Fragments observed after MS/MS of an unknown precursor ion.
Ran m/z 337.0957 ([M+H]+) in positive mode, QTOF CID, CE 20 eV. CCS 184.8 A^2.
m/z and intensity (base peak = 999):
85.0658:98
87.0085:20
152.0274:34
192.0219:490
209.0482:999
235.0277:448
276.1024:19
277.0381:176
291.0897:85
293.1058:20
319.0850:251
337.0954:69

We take [M+H]+, so the intact neutral weighs 337.0957 - 1.0073 = 336.0884 Da.
Mass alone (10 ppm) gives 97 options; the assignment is C16H17ClN2O4, error +2.2 ppm, RDBE 9.
How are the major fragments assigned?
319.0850 C16H16ClN2O3+, loss of water (H2O)
277.0381 C13H10ClN2O3+, loss of C3H8O
235.0277 C11H8ClN2O2+, loss of C5H10O2
209.0482 C10H10ClN2O+, loss of C6H8O3
192.0219 C10H7ClNO+, loss of C6H11NO3
Q: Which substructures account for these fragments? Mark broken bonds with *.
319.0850 *C(=O)C(C(=O)NCc1cc(-c2ccc(Cl)cc2)no1)C(C)C
277.0381 *C(=O)C(*)C(=O)NCc1cc(-c2ccc(Cl)cc2)no1
235.0277 *C(=O)NCc1cc(-c2ccc(Cl)cc2)no1
209.0482 *NCc1cc(-c2ccc(Cl)cc2)no1
Record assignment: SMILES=CC(C)C(C(=O)O)C(=O)NCc1cc(-c2ccc(Cl)cc2)no1; formula=C16H17ClN2O4
